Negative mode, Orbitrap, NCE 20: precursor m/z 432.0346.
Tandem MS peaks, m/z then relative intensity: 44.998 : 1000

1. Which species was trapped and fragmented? [M+HCOO]-
2. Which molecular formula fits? C13H18BrN5O2S
3. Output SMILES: CCn1cc(S(=O)(=O)N2CC(Cn3cc(Br)cn3)C2)nc1C
4. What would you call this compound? 4-({3-[(4-bromo-1H-pyrazol-1-yl)methyl]azetidin-1-yl}sulfonyl)-1-ethyl-2-methyl-1H-imidazole
